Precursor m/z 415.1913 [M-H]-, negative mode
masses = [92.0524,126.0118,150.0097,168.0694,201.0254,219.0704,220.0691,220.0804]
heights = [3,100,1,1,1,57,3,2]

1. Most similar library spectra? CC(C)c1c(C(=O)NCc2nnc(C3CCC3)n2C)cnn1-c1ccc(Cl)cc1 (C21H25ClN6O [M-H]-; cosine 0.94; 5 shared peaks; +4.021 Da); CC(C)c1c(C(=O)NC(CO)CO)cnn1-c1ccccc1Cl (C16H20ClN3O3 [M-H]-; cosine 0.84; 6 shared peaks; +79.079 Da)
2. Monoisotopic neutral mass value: 416.1979
3. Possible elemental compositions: C15H29ClN10S (0.0 ppm), C22H29ClN4O2 (+1.6 ppm), C23H32N2OS2 (+7.1 ppm), C18H25ClN10 (+8.1 ppm), C12H24F4N10O2 (-8.2 ppm); 115 CHNOPSFCl formulas within 10 ppm
4. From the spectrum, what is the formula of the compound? C22H29ClN4O2
5. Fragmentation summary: 219.0704 C12H12ClN2-
6. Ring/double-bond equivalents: 10
7. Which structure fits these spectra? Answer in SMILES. n1cc(C(=O)NC2CCN(C(=O)C(C)C)CC2)c(C(C)C)n1-c1cccc(Cl)c1
8. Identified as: 1-(3-chlorophenyl)-N-[1-(2-methylpropanoyl)piperidin-4-yl]-5-(propan-2-yl)-1H-pyrazole-4-carboxamide
9. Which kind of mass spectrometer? Bruker timsTOF Pro 2
10. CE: 40 eV
11. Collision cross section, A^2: 215.2
